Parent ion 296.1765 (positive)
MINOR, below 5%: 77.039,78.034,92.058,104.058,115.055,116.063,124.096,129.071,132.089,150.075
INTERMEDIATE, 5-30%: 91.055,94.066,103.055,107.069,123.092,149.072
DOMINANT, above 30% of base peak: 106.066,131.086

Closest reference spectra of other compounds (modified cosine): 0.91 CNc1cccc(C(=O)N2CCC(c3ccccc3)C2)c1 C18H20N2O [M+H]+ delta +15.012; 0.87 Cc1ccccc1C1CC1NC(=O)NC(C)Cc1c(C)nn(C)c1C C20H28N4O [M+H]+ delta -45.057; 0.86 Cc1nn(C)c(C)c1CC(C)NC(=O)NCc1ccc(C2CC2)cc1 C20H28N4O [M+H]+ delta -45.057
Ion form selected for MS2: [M+H]+
Neutral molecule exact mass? 295.1685
Top-ranked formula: C18H21N3O
Substructure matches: urea, benzene ring, pyridine
Can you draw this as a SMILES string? O=C(NCCc1ccccn1)NC1(c2ccccc2)CCC1
MS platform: Bruker timsTOF Pro 2
Which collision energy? 40 eV
Collision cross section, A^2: 170.1
